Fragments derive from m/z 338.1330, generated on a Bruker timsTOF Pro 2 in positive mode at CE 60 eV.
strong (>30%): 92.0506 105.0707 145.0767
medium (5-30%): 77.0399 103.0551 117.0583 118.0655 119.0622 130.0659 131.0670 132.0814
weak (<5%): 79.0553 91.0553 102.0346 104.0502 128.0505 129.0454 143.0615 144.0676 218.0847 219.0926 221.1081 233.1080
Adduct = [M+H]+
Formula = C19H19N3OS
Fragments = 145.0767 C9H9N2+, 132.0814 C9H10N+, 130.0659 C9H8N+, 118.0655 C8H8N+, 105.0707 C8H9+
Rdbe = 12
Groups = amide; thioether; benzene ring; imidazole
Smiles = CSCc1nc2ccccc2n1CC(=O)N1Cc2ccccc2C1
